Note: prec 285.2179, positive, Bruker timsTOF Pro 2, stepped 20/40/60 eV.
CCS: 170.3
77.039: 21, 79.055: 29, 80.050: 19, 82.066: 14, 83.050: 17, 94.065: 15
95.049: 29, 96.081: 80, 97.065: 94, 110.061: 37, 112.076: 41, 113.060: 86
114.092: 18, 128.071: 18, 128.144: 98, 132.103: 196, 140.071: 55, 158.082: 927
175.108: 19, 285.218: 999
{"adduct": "[M+H]+", "formula": "C15H28N2O3", "fragments": "158.082 C7H12NO3+, 132.103 C6H14NO2+, 128.144 C8H18N+", "rdbe": "3", "smiles": "CC(C)CC1(CNC(=O)N2CC(CO)C(CO)C2)CC1"}
